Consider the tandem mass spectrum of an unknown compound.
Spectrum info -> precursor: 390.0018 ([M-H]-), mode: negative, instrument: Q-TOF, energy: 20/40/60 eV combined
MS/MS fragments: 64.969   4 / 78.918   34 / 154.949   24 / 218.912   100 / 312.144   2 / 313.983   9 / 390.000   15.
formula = C14H18BrNO5S
smiles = COC1CN(S(=O)(=O)c2ccc(C(=O)O)cc2Br)CCC1C
